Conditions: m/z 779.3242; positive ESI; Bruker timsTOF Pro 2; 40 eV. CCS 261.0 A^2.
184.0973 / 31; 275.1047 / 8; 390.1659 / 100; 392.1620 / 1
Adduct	[2M+H]+
Formula	C19H23N3O6
Fragments	390.1659 C19H24N3O6+; 184.0973 C9H14NO3+
Smiles	C1CCC(C(=O)O)N1C(=O)CCCn1cnc2cc(OC)c(OC)cc2c1=O
